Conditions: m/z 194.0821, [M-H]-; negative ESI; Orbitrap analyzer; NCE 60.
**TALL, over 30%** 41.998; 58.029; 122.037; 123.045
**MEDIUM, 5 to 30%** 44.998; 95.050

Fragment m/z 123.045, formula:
C7H7O2-
Which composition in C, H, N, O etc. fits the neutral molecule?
C10H13NO3
How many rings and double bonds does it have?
5
Predicted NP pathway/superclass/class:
Alkaloids; Tyrosine alkaloids
Please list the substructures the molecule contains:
amide; phenol; benzene ring
Give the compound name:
N-Acetyldopamine
Structural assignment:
CC(=O)NCCc1ccc(O)c(O)c1
Organisms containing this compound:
Apis mellifera
